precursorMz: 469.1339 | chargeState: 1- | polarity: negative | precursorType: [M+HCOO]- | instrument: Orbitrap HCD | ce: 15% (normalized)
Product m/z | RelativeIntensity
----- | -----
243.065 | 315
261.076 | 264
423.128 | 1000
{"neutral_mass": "424.1369", "formula": "C20H24O10", "fragments": "423.128 C20H23O10-, 261.076 C14H13O5-, 243.065 C14H11O4-", "class": "Furanocoumarins", "smiles": "CC(C)(O)C1Oc2cc3oc(=O)ccc3cc2C1OC1OC(CO)C(O)C(O)C1O"}
